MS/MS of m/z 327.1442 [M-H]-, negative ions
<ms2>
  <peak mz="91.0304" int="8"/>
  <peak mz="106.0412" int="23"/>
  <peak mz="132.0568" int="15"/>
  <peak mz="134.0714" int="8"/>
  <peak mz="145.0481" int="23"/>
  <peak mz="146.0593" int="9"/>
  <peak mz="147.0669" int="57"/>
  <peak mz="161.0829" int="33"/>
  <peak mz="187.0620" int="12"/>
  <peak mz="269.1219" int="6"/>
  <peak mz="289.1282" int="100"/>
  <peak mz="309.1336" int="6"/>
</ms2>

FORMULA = C15H19F3N4O
SMILES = C1(O)(CNc2nccn3nc(C)cc23)CCCC(C(F)(F)F)C1
INSTRUMENT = Bruker timsTOF Pro 2
COLLISION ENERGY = 40 eV
CCS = 174.2
